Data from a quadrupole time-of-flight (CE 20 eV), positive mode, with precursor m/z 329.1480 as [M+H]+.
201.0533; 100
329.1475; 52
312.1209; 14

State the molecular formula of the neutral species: C16H19F3N2O2. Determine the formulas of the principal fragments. 312.1209 C16H17F3NO2+; 201.0533 C10H8F3O+. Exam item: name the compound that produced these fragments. (3S,4S)-4-methyl-1-[4-(3,3,3-trifluoropropyl)benzoyl]pyrrolidine-3-carboxamide. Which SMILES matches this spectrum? CC1CN(C(=O)c2ccc(CCC(F)(F)F)cc2)CC1C(N)=O.
